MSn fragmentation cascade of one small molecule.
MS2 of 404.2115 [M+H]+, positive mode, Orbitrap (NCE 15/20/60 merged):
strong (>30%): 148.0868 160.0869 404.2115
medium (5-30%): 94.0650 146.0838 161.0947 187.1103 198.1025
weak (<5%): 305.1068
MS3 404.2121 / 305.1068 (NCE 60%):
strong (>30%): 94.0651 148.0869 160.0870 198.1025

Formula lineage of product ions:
C20H30N5O2S+, minus C6H13N gives C14H17N4O2S+
- Chemical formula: C20H29N5O2S
- Top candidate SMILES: Cn1c(N2CC3CN(S(=O)(=O)N4CCCCCC4)CC3C2)nc2ccccc21
